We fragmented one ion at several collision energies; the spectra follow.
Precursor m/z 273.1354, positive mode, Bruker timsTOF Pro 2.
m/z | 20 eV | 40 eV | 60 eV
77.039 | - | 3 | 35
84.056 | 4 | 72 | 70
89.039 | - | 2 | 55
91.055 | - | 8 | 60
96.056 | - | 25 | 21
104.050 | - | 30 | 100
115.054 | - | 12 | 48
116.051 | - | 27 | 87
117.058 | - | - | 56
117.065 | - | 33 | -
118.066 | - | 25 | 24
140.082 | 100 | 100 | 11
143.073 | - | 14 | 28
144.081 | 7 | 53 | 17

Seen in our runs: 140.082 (C6H10N3O+) tops the low-energy scan, 104.050 (C7H6N+) tops the high-energy scan.
1. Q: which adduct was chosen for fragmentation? [M+H]+
2. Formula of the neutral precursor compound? C14H16N4O2
3. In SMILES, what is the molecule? Cc1cn(CC(O)COc2cccc3[nH]ccc23)nn1
